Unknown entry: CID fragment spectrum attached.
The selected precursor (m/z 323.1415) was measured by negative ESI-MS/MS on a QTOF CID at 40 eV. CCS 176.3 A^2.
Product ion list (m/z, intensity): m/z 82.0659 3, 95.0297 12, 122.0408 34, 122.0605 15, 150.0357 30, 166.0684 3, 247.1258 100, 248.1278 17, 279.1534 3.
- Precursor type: [M-H]-
- Proposed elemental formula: C16H21FN2O4
- SMILES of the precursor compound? COCC1(C(=O)O)CCCN1CC(=O)NCc1ccc(F)cc1
